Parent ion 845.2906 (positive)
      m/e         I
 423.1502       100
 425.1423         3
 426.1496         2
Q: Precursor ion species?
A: [2M+H]+
Q: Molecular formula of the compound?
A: C22H22N4O3S
Q: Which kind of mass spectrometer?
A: Bruker timsTOF Pro 2
Q: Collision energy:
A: 20 eV
